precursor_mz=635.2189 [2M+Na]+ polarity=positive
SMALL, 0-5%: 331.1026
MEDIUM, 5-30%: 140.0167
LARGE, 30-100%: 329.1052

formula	C14H18N4O2S
precursor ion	C28H36N8NaO4S2+
fragments	140.0167 C6H6NOS+
groups	amide, pyrrolidine, thiazole
smiles	CCc1nc(C2CCCN2C(=O)CCc2cscn2)no1
instrument	Bruker timsTOF Pro 2
collision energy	40 eV
ccs	234.2
